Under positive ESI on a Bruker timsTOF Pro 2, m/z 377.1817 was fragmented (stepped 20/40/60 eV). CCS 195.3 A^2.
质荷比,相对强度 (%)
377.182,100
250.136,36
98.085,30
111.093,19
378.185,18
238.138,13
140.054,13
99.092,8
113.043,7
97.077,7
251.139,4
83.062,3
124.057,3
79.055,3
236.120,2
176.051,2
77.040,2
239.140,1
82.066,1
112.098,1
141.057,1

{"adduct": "[M+H]+", "formula": "C19H25FN4OS", "smiles": "CC(C)c1cnc(CN2CCN(CC(=O)Nc3ccccc3F)CC2)s1", "name": "N-(2-fluorophenyl)-2-(4-{[5-(propan-2-yl)-1,3-thiazol-2-yl]methyl}piperazin-1-yl)acetamide"}
